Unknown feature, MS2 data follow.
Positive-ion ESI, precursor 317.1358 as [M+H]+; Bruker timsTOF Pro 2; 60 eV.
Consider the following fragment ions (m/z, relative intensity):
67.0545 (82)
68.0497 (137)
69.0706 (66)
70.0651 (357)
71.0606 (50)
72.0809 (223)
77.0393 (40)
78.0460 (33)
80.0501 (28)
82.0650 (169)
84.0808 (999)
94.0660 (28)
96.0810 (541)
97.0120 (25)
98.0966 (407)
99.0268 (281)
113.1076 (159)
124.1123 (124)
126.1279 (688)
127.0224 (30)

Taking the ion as [M+H]+, the neutral mass is 317.1358 - 1.0073 = 316.1285 Da.
formula_candidates=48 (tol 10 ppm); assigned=C14H24N2O2S2; error=+1.9 ppm; rdbe=4
Diagnostic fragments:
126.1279 C8H16N+, loss of C6H9NO2S2
98.0966 C6H12N+, loss of C8H13NO2S2
96.0810 C6H10N+, loss of C8H15NO2S2
84.0808 C5H10N+, loss of C9H15NO2S2; tetrahydropyridinium (piperidine type)
70.0651 C4H8N+, loss of C10H17NO2S2
Annotation: CCCN1CCC(NS(=O)(=O)c2ccc(CC)s2)CC1, C14H24N2O2S2
